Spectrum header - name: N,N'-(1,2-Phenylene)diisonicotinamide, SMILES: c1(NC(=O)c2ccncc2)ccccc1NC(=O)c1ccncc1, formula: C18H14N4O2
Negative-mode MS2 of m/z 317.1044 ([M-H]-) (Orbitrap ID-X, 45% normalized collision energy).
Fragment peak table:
high, above 30% of base peak	238.0614 [C13H8N3O2-]
mid, 5-30%	159.0192 [C8H3N2O2-] 195.0556 [C12H7N2O-] 211.0742 [C12H9N3O-] 317.1037 [C18H13N4O2-]
low, below 5%	44.9977 210.0664 [C12H8N3O-]
